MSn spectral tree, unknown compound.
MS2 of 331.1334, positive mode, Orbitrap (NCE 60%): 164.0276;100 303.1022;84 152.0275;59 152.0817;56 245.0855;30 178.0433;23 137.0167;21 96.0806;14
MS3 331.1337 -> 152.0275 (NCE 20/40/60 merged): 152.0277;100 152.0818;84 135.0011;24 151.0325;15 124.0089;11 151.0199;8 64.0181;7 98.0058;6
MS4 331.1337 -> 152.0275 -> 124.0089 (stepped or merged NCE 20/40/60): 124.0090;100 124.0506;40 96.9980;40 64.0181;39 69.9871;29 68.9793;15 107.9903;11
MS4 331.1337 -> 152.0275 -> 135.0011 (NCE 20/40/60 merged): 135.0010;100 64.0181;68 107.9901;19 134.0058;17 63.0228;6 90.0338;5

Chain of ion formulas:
C15H19N6OS+ -(C9H13N3O)-> C6H6N3S+ -(CH2N)-> C5H4N2S+
C15H19N6OS+ -(C9H13N3O)-> C6H6N3S+ -(H3N)-> C6H3N2S+
{"adduct": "[M+H]+", "formula": "C15H18N6OS", "smiles": "CCn1c(C2CCN(c3ncnc4ccsc34)CC2)n[nH]c1=O"}
